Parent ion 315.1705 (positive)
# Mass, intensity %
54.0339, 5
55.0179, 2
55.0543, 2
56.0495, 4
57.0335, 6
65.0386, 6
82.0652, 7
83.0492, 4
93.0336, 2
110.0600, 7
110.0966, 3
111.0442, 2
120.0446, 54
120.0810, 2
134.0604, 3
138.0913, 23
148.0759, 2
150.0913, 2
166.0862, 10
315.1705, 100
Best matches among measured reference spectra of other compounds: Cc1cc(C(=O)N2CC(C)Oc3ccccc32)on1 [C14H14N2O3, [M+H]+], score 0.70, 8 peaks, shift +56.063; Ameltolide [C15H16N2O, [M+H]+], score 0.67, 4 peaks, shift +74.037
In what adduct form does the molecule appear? [M+H]+
Candidate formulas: C18H22N2O3 (+0.6 ppm), C14H26F3O2P (+3.1 ppm), C12H23N6O2P (+3.9 ppm), C15H29ClF2S (-4.6 ppm), C16H27O4P (-4.7 ppm); 18 CHNOPSFCl formulas within 5 ppm
Elemental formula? C18H22N2O3
Fragment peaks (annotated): 166.0862 C9H12NO2+, 138.0913 C8H12NO+, 120.0446 C7H6NO+, 110.0600 C6H8NO+, 82.0652 C5H8N+
Best-matching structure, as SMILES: CCc1noc(CC)c1CC(=O)N1c2ccccc2OCC1C
Which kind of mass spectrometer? Orbitrap ID-X, MSn scans merged into one pseudo-MS2
Which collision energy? merged NCE 15/20/30/40/60
